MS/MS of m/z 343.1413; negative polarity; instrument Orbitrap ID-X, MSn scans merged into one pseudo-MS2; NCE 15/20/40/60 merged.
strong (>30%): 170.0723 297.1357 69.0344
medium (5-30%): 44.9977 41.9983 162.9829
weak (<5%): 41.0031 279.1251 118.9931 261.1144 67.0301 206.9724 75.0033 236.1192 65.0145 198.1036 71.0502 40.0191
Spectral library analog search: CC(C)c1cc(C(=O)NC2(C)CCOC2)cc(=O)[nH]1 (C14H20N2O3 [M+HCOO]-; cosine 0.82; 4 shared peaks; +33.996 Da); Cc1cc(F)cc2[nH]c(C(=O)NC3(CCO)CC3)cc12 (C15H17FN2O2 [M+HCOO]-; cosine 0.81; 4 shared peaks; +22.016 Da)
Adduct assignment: [M+HCOO]-
So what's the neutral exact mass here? 298.1430
What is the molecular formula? C16H18N4O2
Mass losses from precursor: CH2O2 (formic acid from the adduct) to 297.1357
Anyone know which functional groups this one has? amide, alcohol, benzene ring, piperidine, pyrimidine
Annotated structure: NC(=O)C1(O)CCN(c2ccnc(-c3ccccc3)n2)CC1
